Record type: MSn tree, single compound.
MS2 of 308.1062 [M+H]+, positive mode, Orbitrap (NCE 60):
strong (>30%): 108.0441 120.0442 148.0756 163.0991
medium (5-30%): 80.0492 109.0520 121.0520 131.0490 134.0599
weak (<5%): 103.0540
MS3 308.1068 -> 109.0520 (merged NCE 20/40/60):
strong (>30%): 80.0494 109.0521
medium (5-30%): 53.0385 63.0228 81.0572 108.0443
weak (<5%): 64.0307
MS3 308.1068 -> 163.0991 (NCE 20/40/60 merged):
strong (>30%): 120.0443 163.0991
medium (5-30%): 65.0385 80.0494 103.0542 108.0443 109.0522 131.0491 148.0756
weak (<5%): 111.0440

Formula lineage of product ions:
C14H18N3O3S+ -(C8H11N2O2S)-> C6H7NO+
C14H18N3O3S+ -(C4H5N2O2S)-> C10H13NO+
Question: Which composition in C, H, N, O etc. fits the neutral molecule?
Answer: C14H17N3O3S
Question: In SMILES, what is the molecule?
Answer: CCC1CN(S(=O)(=O)c2cn(C)cn2)c2ccccc2O1
